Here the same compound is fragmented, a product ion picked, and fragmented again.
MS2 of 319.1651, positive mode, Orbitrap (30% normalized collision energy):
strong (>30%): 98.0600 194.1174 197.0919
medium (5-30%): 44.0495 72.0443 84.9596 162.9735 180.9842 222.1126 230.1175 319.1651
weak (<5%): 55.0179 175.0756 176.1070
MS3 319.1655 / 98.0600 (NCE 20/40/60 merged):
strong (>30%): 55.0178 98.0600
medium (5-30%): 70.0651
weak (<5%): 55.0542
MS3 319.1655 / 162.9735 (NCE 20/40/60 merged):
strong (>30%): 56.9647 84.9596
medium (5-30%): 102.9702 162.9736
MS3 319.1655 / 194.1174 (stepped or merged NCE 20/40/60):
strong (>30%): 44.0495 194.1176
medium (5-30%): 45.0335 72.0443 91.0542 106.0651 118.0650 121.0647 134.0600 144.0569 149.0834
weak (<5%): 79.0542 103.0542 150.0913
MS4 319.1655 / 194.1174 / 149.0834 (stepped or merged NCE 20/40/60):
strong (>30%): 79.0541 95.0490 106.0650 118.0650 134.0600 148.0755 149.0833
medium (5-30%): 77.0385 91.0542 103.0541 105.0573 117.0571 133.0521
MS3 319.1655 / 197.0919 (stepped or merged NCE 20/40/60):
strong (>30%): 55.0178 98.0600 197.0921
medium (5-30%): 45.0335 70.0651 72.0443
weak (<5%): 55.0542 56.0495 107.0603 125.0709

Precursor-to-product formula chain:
C17H23N2O4+, minus C12H15NO3 gives C5H8NO+
C17H23N2O4+, minus C6H7NO2 gives C11H16NO2+, minus C2H5O gives C9H11NO+
C17H23N2O4+, minus C8H10O gives C9H13N2O3+
Which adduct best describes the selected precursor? [M+H]+. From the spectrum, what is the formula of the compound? C17H22N2O4. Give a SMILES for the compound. c1cc(OC)cc(C2CN(C(=O)C3CCCC(=O)N3)CCO2)c1.
